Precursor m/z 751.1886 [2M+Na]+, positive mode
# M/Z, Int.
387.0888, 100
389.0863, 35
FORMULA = C18H18ClFN2O3
PRECURSOR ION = C36H36Cl2F2N4NaO6+
RDBE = 10
INSTRUMENT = Bruker timsTOF Pro 2
COLLISION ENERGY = 40 eV
CCS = 251.0
